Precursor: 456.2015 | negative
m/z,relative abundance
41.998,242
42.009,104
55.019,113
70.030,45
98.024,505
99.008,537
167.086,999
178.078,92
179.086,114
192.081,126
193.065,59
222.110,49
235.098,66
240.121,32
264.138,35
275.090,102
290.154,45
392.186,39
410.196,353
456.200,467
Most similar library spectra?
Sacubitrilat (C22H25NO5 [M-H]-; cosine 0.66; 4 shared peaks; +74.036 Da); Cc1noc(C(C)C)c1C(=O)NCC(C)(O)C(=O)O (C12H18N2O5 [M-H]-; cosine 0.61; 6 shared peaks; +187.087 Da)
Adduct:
[M+HCOO]-
Computed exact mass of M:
411.2046
Which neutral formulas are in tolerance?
C15H28F3N7OS (+1.2 ppm), C13H31ClN9O2P (+1.5 ppm), C24H29NO5 (-3.1 ppm), C20H25N7O3 (+3.4 ppm), C12H26F5N7O3 (+3.8 ppm); 39 CHNOPSFCl formulas within 5 ppm
Composition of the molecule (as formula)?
C24H29NO5
Detected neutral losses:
CH2O2 (formic acid from the adduct) to 410.196
What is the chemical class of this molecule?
Benzenoids > Benzene and substituted derivatives > Biphenyls and derivatives
Give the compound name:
Sacubitril
Give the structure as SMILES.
C(=O)(CCC(=O)O)NC(Cc1ccc(-c2ccccc2)cc1)CC(C)C(=O)OCC
Which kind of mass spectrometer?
Orbitrap ID-X, MSn scans merged into one pseudo-MS2
Which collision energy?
stepped or merged NCE 20/40/45/60
